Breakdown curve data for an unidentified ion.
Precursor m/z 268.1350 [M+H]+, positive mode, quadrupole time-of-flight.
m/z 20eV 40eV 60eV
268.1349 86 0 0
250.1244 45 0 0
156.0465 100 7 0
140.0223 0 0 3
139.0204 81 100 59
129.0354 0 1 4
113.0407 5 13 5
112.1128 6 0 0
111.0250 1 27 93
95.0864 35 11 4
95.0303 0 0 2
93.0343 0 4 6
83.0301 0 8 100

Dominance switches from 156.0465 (C7H7FNO2+) to 83.0301 (C5H4F+) across the collision energy range.
formula	C14H18FNO3
smiles	O=C(NC1CCCCC1CO)c1ccc(F)c(O)c1
